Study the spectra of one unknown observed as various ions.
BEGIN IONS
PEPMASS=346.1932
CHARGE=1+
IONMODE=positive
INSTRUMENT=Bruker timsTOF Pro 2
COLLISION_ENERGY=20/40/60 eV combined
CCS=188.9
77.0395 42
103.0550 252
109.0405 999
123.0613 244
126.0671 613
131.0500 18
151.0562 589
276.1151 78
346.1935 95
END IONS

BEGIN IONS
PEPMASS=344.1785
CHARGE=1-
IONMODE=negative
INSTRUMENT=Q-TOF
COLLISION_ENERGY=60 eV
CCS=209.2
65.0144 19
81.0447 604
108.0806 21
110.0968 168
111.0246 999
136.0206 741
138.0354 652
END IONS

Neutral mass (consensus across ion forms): 345.1859 from 346.1932 as [M+H]+, 345.1858 from 344.1785 as [M-H]-
Composition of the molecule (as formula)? C19H24FN3O2
Which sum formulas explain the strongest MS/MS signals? from the [M+H]+ precursor, 276.1151 C14H15FN3O2+; 151.0562 C9H8FO+; 123.0613 C8H8F+
Output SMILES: c1c(C)nn(C(CC)CC)c1C(=O)NC1CCOc2c(F)cccc21
